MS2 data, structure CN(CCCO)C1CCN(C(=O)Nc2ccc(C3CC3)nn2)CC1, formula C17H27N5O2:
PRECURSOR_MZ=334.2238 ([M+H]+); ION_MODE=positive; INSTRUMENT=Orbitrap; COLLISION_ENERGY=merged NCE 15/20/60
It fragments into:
strong (>30%): 173.1649 [C9H21N2O+] 162.0662 [C8H8N3O+]
medium (5-30%): 334.2237 [C17H28N5O2+] 90.0913 [C4H12NO+] 84.0807 [C5H10N+] 56.0494 [C3H6N+]
weak (<5%): 135.0553 [C7H7N2O+] 119.0604 [C7H7N2+] 92.0494 [C6H6N+] 55.0542 [C4H7+]
